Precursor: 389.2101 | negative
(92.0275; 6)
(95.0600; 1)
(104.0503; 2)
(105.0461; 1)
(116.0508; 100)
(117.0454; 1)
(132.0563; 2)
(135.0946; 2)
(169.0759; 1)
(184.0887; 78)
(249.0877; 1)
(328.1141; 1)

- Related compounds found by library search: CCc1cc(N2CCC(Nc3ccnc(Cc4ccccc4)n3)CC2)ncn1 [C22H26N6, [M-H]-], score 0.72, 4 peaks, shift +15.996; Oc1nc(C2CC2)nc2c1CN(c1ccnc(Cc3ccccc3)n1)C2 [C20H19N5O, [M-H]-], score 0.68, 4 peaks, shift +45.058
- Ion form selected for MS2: [M-H]-
- Give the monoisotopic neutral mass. 390.2168
- Formula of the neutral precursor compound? C22H26N6O
- What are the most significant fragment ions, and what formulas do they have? 184.0887 C11H10N3-; 116.0508 C8H6N-
- Hydrogen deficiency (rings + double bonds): 13
- Best-matching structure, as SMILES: Cc1c(C2C(CNc3ccnc(Cc4ccccc4)n3)CC(=O)N2C)cnn1C
- Which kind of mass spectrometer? Bruker timsTOF Pro 2
- Collision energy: 60 eV
- Collision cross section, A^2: 202.2
